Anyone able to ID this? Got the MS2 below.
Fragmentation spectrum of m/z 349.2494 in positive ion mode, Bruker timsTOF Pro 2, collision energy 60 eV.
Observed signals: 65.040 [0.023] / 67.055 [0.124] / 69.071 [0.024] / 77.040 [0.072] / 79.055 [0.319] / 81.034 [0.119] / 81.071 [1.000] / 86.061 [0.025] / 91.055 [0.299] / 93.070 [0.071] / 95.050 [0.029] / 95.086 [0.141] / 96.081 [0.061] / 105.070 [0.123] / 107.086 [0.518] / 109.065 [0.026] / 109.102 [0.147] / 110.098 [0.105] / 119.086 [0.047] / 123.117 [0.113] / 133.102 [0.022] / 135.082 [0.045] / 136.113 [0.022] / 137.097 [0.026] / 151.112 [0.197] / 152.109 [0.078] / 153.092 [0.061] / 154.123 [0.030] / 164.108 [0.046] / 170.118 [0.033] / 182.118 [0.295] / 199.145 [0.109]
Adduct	[M+H]+
Neutral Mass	348.2413
Formula	C20H32N2O3
Groups	amide, piperidine
Name	(2R,3S)-2-{1-[2-(4,4-dimethylcyclohexylidene)acetyl]piperidin-4-yl}oxolane-3-carboxamide
Smiles	CC1(C)CCC(=CC(=O)N2CCC(C3OCCC3C(N)=O)CC2)CC1
